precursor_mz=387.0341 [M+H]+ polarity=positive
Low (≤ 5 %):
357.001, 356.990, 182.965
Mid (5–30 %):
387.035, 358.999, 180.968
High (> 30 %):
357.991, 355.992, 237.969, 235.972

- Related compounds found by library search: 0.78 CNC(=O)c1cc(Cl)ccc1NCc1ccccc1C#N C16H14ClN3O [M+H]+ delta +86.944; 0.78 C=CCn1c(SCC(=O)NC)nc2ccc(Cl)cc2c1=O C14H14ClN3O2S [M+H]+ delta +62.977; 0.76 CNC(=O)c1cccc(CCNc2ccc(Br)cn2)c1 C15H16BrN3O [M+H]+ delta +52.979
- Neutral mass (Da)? 386.0266
- Best-fit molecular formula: C18H15BrN2O3
- Formula, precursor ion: C18H16BrN2O3+
- Note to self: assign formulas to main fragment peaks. 355.992 C17H11BrNO3+, 235.972 C10H7BrNO+
- SMILES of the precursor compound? CNC(=O)c1cccc(OCc2ncc(-c3ccccc3Br)o2)c1
- Instrument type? Bruker timsTOF Pro 2
- Which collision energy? 20 eV
- Collision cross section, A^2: 180.0
